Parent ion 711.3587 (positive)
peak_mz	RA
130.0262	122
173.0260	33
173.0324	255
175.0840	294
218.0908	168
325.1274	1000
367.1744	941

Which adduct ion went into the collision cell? [2M+Na]+
Elemental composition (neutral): C18H24N4O3
Best-matching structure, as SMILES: Cc1cc(C2CCCN2C(=O)NCc2cccnc2OC(C)C)on1
Instrument: Bruker timsTOF Pro 2
Which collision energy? 60 eV
Collision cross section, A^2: 260.2
